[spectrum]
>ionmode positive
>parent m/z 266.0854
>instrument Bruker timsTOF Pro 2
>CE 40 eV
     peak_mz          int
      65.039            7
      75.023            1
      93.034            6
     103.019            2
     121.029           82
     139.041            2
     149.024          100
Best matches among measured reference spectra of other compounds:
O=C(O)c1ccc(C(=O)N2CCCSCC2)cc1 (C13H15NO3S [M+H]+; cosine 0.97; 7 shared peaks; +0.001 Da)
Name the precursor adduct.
[M+H]+
Mass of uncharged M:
265.0773
Identify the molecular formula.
C13H15NO3S
What's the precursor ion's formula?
C13H16NO3S+
Fragment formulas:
149.024 C8H5O3+, 121.029 C7H5O2+, 93.034 C6H5O+, 65.039 C5H5+
Anyone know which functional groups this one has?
carboxylic acid; amide; thioether; benzene ring
Top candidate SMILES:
N1(C(=O)c2cccc(C(=O)O)c2)CCCSCC1
